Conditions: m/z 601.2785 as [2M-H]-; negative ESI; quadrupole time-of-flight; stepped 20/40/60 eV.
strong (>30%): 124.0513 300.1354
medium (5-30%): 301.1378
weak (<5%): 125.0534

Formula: C16H19N3O3
Smiles: CCC(CNC(=O)c1cnn(C)c1)(C(=O)O)c1ccccc1
